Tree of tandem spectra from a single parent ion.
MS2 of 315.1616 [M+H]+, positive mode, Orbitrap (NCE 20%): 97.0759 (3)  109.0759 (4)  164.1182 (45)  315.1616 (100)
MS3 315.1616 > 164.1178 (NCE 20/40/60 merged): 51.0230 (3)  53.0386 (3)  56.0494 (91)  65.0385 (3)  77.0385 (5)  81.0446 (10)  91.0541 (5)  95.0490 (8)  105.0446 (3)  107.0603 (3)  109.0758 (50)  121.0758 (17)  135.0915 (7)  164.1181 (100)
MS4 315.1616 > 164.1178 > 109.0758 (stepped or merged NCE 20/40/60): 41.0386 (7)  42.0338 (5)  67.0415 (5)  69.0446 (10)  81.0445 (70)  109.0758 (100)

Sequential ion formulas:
C17H20FN4O+ -(C8H6FNO)-> C9H14N3+ -(C3H5N)-> C6H9N2+
Question: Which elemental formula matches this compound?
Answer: C17H19FN4O
Question: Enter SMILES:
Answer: O=C(NCc1ccc(F)cc1)N1CCn2nc(C3CC3)cc2C1
